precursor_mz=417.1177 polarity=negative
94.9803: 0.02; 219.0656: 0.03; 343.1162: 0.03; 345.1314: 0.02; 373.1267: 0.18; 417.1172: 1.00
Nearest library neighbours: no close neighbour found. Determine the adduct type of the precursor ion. [M-H]-. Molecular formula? C21H22O9. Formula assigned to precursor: C21H21O9-. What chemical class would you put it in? Lignans, neolignans and related compounds / Aryltetralin lignans. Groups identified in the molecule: carboxylic acid, phenol, alcohol, methoxy, benzene ring. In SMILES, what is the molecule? COc1cc(C2c3cc4c(c(O)c3CC(CO)C2C(=O)O)OCO4)cc(OC)c1O. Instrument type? Orbitrap ID-X. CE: NCE 20.
